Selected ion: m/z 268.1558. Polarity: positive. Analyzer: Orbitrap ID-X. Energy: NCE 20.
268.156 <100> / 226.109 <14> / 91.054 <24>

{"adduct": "[M+H]+", "formula": "C15H17N5", "fragments": "226.109 C12H12N5+; 91.054 C7H7+", "diagnostic_ions": "91.054 = benzyl/tropylium", "smiles": "n1cnc(NCc2ccccc2)c2ncn(C(C)C)c12"}
